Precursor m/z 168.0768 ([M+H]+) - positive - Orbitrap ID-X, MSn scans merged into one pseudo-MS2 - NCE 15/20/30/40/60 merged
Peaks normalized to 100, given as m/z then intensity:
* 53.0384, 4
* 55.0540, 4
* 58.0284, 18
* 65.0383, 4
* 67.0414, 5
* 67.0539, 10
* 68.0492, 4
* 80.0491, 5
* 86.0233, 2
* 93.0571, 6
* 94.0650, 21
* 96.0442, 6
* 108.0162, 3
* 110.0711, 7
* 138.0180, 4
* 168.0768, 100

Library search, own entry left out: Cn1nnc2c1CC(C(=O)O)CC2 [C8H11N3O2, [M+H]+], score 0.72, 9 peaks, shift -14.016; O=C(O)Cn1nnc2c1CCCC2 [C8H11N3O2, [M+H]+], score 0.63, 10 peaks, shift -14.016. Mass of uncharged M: 167.0695. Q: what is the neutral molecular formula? C7H9N3O2. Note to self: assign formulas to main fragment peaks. 110.0711 C5H8N3+. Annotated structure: O=C(O)Cn1cc(C2CC2)nn1.
